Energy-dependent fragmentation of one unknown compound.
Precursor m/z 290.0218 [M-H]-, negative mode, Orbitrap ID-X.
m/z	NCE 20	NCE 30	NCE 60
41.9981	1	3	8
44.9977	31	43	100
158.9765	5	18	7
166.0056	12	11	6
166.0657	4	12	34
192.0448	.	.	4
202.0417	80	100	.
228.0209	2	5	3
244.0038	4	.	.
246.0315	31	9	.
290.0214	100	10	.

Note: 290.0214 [C14H9ClNO4-] is the top peak at low CE, replaced by 44.9977 [CHO2-] once the energy is high.
FORMULA	C14H10ClNO4
SMILES	O=C(O)c1ccccc1Nc1cc(Cl)ccc1C(=O)O
NAME	Lobenzarit
